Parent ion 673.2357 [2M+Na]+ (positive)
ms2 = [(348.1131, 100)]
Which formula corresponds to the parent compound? C15H17F2N3O3
MS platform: Bruker timsTOF Pro 2
CE: stepped 20/40/60 eV
Collision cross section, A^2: 243.8
